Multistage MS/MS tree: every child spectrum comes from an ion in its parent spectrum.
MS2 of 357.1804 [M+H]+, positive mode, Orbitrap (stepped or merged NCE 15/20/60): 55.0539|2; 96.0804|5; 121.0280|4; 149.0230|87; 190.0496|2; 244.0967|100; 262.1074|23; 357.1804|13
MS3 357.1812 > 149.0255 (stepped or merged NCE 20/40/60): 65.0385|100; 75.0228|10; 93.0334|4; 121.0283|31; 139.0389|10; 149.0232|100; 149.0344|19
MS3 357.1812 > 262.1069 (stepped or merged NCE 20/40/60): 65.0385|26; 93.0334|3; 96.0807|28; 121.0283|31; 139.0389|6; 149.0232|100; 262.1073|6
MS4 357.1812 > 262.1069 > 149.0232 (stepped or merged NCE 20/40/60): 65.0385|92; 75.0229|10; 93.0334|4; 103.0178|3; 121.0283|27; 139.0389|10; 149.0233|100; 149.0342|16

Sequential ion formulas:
C20H25N2O4+ -(C9H22NO4)-> C11H3N+
FORMULA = C20H24N2O4
CLASS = Benzoic acids and derivatives
SMILES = O=C1CCCCCN1C(=O)c1cccc(C(=O)N2CCCCCC2=O)c1
